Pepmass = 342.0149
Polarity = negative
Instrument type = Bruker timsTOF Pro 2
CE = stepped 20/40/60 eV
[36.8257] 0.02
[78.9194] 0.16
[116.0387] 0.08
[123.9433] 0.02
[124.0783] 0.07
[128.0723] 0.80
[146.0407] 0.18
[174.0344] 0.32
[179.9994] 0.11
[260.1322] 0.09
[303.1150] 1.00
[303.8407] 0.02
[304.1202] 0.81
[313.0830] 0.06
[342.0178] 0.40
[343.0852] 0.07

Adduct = [M-H]-
Formula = C14H15BrFNO3
Groups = carboxylic acid; amide; benzene ring; aryl fluoride; aryl bromide
Smiles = C1(C(=O)O)CCC(NC(=O)c2ccc(F)cc2Br)CC1
